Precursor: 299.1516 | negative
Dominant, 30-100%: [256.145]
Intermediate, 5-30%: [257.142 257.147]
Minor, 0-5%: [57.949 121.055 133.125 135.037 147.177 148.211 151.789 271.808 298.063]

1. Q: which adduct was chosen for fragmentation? [M-H]-
2. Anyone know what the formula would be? C16H20N4O2
3. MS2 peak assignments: 257.142 C14H17N4O-, 256.145 C15H18N3O-
4. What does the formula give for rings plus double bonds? 9
5. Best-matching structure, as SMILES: o1cnc(-c2ccc(C(=O)N3CCCC(C)C3CN)cc2)n1
6. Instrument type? Bruker timsTOF Pro 2
7. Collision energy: stepped 20/40/60 eV
8. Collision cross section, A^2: 183.1
